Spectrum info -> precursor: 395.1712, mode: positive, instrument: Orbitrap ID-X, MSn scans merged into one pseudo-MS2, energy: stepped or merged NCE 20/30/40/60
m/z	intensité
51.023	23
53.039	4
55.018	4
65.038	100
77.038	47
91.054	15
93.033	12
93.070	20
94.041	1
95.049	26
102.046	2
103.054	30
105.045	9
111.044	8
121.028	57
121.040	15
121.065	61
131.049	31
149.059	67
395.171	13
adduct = [M+H]+
formula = C21H22N4O4
fragments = 149.059 C9H9O2+; 121.065 C8H9O+; 121.028 C7H5O2+; 77.038 C6H5+; 65.038 C5H5+
groups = amide; benzene ring; pyridine; piperidine; pyrimidine
smiles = CCOc1ccccc1C(=O)N1CCC(n2c(=O)[nH]c3ncccc3c2=O)CC1
